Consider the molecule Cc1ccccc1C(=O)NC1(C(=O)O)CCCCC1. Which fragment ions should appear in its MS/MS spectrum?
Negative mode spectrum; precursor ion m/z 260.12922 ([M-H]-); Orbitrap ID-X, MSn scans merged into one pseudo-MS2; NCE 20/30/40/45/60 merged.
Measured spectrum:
91.05504 (13.7) C7H7-; 216.13875 (62.1) C14H18NO-; 260.12826 (100.0) C15H18NO3-
